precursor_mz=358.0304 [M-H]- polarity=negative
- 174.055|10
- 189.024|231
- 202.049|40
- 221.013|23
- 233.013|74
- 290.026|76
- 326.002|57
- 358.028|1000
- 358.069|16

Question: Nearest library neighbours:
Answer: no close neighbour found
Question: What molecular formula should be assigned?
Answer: C18H14ClNO3S
Question: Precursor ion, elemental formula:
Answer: C18H13ClNO3S-
Question: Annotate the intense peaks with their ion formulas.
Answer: 326.002 C17H9ClNO2S-, 290.026 C17H8NO2S-, 202.049 C11H8NO3-
Question: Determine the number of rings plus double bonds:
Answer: 12
Question: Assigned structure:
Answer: COC(=O)C1C(=O)c2ccccc2N=C1SCc1ccccc1Cl
Question: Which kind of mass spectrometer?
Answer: Orbitrap ID-X
Question: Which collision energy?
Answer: NCE 20%
